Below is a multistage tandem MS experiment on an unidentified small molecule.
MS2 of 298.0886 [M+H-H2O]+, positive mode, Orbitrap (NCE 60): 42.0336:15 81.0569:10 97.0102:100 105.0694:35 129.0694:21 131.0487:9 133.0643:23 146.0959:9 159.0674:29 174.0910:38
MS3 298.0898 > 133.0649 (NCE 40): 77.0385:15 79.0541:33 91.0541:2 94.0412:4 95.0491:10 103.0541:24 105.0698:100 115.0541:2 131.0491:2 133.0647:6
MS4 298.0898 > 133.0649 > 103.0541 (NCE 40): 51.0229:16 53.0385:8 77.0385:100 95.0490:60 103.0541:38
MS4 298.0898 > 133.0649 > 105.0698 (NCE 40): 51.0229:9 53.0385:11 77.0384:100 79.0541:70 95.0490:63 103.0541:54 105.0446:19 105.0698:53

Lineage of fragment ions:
C17H16NO2S+ -(C8H7NOS)-> C9H9O+ -(CH2O)-> C8H7+
C17H16NO2S+ -(C8H7NOS)-> C9H9O+ -(CO)-> C8H9+
What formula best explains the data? C17H17NO3S. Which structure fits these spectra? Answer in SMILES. CC(O)(CNC(=O)Cc1ccsc1)c1cc2ccccc2o1.
